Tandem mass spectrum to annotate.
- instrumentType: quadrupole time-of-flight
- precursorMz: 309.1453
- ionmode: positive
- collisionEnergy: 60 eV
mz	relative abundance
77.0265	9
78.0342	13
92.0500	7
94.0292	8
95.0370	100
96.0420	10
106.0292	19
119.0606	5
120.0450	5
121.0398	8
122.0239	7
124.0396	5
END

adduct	[M+H]+
precursor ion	C15H21N2O5+
formula	C15H20N2O5
rdbe	7
groups	carboxylic acid, amide, pyridine
name	3-ethoxy-2,2-dimethyl-1-(2-oxo-1,2-dihydropyridine-4-amido)cyclobutane-1-carboxylic acid
smiles	CCOC1CC(NC(=O)c2cc[nH]c(=O)c2)(C(=O)O)C1(C)C
